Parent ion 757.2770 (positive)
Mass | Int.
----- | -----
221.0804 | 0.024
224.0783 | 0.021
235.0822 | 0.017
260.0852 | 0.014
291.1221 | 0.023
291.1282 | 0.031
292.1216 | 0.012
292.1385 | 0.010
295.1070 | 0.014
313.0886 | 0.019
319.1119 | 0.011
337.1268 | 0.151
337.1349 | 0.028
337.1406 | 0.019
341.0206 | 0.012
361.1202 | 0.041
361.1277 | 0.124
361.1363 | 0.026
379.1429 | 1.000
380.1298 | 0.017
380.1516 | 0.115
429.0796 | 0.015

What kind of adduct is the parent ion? [2M+H]+. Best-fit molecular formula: C17H19FN4O5. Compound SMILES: CC(=O)N(CC(=O)O)CC1CN(C(=O)c2cc(F)cc3[nH]cnc23)CCO1. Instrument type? Bruker timsTOF Pro 2. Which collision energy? 40 eV. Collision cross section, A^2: 248.3.
